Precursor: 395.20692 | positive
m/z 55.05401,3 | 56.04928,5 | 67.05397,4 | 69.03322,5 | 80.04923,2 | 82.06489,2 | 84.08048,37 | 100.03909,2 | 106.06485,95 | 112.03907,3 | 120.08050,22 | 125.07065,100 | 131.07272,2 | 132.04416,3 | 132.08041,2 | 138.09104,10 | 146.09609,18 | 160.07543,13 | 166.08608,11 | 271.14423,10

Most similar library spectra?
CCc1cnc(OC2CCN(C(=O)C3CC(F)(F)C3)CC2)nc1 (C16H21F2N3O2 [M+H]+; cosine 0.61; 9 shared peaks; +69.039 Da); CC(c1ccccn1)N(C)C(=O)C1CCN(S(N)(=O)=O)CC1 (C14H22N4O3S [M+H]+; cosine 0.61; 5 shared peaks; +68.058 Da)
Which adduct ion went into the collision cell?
[M+H]+
Which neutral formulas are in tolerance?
C22H26N4O3 (-2.1 ppm), C14H28ClFN8O2 (-2.9 ppm), C16H31ClF4N2O2 (-3.5 ppm), C15H31N4O6P (+3.9 ppm), C20H25F3N4O (+4.1 ppm); 37 CHNOPSFCl formulas within 5 ppm
Predicted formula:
C22H26N4O3
What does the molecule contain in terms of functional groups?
amide, lactam, benzene ring, piperidine, pyrimidine
Q: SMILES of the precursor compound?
CCc1cnc(OC2CCN(C(=O)C3CC(=O)N(c4ccccc4)C3)CC2)nc1
MS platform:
Orbitrap ID-X
Which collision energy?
NCE 60
